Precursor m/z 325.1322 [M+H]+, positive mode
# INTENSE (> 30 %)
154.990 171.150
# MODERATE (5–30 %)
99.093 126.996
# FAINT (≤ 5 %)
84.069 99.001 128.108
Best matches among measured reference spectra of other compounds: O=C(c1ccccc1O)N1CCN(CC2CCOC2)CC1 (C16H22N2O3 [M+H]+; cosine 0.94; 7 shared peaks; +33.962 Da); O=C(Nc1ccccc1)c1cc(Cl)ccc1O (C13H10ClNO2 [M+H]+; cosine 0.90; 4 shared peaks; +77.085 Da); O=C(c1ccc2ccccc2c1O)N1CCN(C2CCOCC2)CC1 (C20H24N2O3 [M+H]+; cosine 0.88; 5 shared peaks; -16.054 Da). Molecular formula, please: C16H21ClN2O3. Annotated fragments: 171.150 C9H19N2O+, 154.990 C7H4ClO2+, 126.996 C6H4ClO+, 99.093 C5H11N2+, 99.001 C5H4Cl+. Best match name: 5-chloro-2-{4-[(oxolan-3-yl)methyl]piperazine-1-carbonyl}phenol. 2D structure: O=C(c1ccc(Cl)cc1O)N1CCN(CC2CCOC2)CC1. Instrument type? Bruker timsTOF Pro 2. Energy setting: 40 eV. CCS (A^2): 179.0.
